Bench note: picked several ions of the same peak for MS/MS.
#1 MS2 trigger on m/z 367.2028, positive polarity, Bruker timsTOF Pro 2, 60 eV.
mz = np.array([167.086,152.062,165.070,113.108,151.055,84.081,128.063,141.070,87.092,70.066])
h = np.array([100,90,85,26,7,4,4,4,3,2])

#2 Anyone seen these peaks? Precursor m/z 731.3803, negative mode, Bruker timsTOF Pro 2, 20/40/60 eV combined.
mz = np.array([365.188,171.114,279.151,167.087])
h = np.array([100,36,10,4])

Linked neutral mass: 366.1955 from 367.2028 as [M+H]+; 366.1938 from 731.3803 as [2M-H]-
Formula	C22H26N2O3
Fragments	from the [2M-H]- precursor, 365.188 C22H25N2O3-, 279.151 C18H19N2O-, 171.114 C8H15N2O2-, 167.087 C13H11-
Smiles	CC(CC(=O)O)N1CCN(C(=O)C(c2ccccc2)c2ccccc2)CC1
